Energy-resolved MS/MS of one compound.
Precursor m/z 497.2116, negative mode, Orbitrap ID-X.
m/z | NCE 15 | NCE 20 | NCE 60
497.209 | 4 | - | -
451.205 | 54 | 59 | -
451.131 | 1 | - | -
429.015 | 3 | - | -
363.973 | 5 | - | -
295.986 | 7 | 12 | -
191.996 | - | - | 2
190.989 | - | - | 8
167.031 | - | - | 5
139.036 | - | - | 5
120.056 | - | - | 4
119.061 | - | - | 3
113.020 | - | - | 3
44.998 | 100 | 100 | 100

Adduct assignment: [M+HCOO]-
Which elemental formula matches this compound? C24H26F2N6O
Structure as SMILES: CC(NC(=O)CCc1ccc(F)c(F)c1)c1cncc(N2CCN(c3ccccn3)CC2)n1
